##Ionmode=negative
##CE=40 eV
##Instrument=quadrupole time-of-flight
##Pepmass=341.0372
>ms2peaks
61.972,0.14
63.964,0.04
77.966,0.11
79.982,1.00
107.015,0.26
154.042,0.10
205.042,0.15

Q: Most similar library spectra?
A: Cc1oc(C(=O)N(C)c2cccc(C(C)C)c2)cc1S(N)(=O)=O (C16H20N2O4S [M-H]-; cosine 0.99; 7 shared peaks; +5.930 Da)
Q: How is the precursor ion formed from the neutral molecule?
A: [M-H]-
Q: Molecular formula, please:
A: C14H15ClN2O4S
Q: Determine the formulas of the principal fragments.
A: 154.042 C8H9ClN-; 107.015 C6H3O2-; 79.982 H2NO2S-; 77.966 NO2S-; 63.964 O2S-; 61.972 NOS-
Q: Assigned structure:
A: Cc1ccc(N(C)C(=O)c2cc(S(N)(=O)=O)c(C)o2)cc1Cl
